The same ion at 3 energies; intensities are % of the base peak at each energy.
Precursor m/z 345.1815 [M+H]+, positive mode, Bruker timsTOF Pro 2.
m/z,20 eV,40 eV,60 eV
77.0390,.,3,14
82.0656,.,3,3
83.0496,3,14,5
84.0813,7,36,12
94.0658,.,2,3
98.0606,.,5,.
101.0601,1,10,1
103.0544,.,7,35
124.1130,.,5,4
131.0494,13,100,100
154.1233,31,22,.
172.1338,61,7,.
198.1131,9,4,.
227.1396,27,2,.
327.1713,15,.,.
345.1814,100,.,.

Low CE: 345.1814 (C19H25N2O4+) most intense. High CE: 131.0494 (C9H7O+) most intense.
What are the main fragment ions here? 327.1713 C19H23N2O3+, 227.1396 C11H19N2O3+, 172.1338 C9H18NO2+, 154.1233 C9H16NO+, 131.0494 C9H7O+, 103.0544 C8H7+, 101.0601 C5H9O2+, 84.0813 C5H10N+. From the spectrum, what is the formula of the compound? C19H24N2O4. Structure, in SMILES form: CC1(C)CN(C(=O)NCc2coc3ccccc23)CC2(CCOC2)O1.
